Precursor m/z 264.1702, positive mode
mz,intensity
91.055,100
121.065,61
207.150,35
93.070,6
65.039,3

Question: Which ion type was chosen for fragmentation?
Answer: [M+H]+
Question: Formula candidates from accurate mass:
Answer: C14H21N3O2 (-1.7 ppm), C7H21N9S (-4.3 ppm), C11H22FN3O3 (-6.1 ppm), C12H26NO3P (-8.0 ppm); 9 CHNOPSFCl formulas within 10 ppm
Question: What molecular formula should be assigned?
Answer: C14H21N3O2
Question: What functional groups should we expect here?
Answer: methoxy, tertiary amine, urea, benzene ring, piperazine
Question: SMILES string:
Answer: CNC(=O)N1CCN(Cc2ccccc2OC)CC1
Question: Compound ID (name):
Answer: 4-[(2-methoxyphenyl)methyl]-N-methylpiperazine-1-carboxamide
Question: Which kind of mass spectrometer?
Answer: Bruker timsTOF Pro 2
Question: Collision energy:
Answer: stepped 20/40/60 eV
Question: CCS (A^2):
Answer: 160.3
